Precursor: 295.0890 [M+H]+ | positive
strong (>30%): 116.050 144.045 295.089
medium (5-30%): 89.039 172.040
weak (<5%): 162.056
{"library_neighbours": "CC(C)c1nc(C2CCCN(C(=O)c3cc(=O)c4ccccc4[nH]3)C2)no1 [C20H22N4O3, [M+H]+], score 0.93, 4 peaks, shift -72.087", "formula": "C14H12F2N2O3", "fragments": "172.040 C10H6NO2+, 116.050 C5H7FNO+", "smiles": "O=C(c1cc(=O)c2ccccc2[nH]1)N1CC(O)(C(F)F)C1", "instrument": "Bruker timsTOF Pro 2", "collision_energy": "stepped 20/40/60 eV", "ccs": "164.3"}
